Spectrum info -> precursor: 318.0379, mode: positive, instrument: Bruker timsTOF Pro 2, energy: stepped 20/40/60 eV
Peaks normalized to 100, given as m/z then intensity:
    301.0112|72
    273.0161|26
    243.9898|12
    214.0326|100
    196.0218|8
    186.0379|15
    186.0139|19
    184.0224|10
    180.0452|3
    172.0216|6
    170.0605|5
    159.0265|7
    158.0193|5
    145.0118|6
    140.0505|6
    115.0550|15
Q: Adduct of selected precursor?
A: [M+H]+
Q: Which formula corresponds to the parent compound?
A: C14H11N3O2S2
Q: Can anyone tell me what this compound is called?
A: 2-({4-hydroxy-5-phenylthieno[2,3-d]pyrimidin-2-yl}sulfanyl)acetamide
Q: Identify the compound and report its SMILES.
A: NC(=O)CSc1nc(O)c2c(-c3ccccc3)csc2n1
